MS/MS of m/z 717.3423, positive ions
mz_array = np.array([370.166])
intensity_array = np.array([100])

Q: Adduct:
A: [2M+Na]+
Q: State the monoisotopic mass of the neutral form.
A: 347.1758
Q: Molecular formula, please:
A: C17H22FN5O2
Q: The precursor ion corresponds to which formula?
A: C34H44F2N10NaO4+
Q: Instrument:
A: Bruker timsTOF Pro 2
Q: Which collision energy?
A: 40 eV
Q: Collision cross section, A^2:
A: 252.0
